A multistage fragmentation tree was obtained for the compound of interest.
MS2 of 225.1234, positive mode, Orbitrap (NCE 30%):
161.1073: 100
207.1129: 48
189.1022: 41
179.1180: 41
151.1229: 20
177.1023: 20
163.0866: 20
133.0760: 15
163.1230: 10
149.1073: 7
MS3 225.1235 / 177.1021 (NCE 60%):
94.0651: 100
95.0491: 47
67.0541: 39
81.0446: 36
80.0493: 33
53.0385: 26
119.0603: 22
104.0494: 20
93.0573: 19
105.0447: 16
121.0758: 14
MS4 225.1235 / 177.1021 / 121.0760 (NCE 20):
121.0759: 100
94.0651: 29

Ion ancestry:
C11H17N2O3+, minus CH4O2 gives C10H13N2O+, minus C3H4O gives C7H9N2+
Which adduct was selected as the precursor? [M+H]+
Formula: C11H16N2O3
In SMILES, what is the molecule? CCn1cc(C(=O)O)c(C2CCOCC2)n1
What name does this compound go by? 1-ethyl-3-(oxan-4-yl)-1H-pyrazole-4-carboxylic acid
